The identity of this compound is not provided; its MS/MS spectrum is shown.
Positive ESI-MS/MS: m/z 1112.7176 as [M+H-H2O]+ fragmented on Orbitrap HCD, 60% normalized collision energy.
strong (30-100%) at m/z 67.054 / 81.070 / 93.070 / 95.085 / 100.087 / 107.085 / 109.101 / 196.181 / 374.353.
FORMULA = C58H103N3O18
GROUPS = carboxylic acid; ester; lactone; alcohol; guanidine
NAME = Guanidylfungin A
SMILES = CN=C(N)NCCCCCC=C(C)CC(C)C1OC(=O)C(C)C(O)C=CC(C)C(O)CC(O)C(C)C(O)CCC(C)C(O)CC2(O)OC(CC(OC(=O)CC(=O)O)CC(O)CC(O)C(C)C(O)C(C)=CCCC1C)CC(O)C2O
